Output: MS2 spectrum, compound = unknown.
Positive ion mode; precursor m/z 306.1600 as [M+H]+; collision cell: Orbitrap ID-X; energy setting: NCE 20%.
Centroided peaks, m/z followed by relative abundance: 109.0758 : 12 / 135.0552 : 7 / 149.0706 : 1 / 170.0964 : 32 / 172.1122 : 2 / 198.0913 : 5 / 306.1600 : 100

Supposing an [M+H]+ ion, M works out to 306.1600 - 1.0073 = 305.1527 Da.
With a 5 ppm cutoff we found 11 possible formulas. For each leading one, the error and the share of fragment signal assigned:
C19H19N3O -0.3 ppm, 100%
C9H17F2N9O +1.0 ppm, 100%
C11H21ClFN7 -1.2 ppm, 87%
C16H20FN3O2 -4.0 ppm, 100%
Tie-break: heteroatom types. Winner C19H19N3O (-0.3 ppm, RDBE 12); runner-up C9H17F2N9O needs more element kinds.
Explained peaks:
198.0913 C13H12NO+, loss of C6H8N2
170.0964 C12H12N+, loss of C7H8N2O
135.0552 C7H7N2O+, loss of C12H13N
109.0758 C6H9N2+, loss of C13H11NO
Answer: 2-[1-(4-METHYLPHENYL)-1H-PYRROL-2-YL]-N-[(PYRIDIN-4-YL)METHYL]ACETAMIDE; C19H19N3O; Cc1ccc(-n2cccc2CC(=O)NCc2ccncc2)cc1
